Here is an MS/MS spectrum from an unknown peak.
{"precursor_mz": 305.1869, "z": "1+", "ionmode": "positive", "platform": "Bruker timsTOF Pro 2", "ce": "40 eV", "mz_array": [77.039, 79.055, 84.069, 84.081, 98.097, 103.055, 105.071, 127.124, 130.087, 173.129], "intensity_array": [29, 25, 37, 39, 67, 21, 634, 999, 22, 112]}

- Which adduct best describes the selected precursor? [M+H]+
- Determine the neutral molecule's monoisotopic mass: 304.1787
- PRECURSOR_FORMULA: C17H25N2O3+
- Which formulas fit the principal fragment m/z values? 173.129 C8H17N2O2+, 127.124 C7H15N2+, 105.071 C8H9+, 98.097 C6H12N+, 84.081 C5H10N+
- Looking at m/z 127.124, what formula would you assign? C7H15N2+
- Anyone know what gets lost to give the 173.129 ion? C9H8O
- List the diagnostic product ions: 77.039 = phenyl
- Anyone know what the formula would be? C17H24N2O3
- Calc. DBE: 7
- Groups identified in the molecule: carboxylic acid, amide, tertiary amine, benzene ring, piperazine
- Which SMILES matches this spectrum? CCC(C(=O)O)N1CCN(C(=O)Cc2ccc(C)cc2)CC1
- Name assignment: 2-{4-[2-(4-methylphenyl)acetyl]piperazin-1-yl}butanoic acid
